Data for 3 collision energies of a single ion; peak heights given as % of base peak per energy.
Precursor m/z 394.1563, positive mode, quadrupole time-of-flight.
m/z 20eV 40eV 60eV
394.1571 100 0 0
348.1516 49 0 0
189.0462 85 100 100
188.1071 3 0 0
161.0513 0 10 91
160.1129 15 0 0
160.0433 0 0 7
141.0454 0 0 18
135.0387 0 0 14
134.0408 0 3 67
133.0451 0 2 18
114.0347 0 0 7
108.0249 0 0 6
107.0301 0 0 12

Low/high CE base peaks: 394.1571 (C22H21FN3O3+) / 189.0462 (C10H6FN2O+).
1. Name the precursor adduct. [M+H]+
2. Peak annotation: 348.1516 C21H19FN3O+, 189.0462 C10H6FN2O+, 161.0513 C9H6FN2+, 134.0408 C8H5FN+, 107.0301 C7H4F+
3. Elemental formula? C22H20FN3O3
4. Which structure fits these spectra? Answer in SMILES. O=C(c1ccc(-n2cccn2)c(F)c1)N1CCC(C(=O)O)(c2ccccc2)CC1
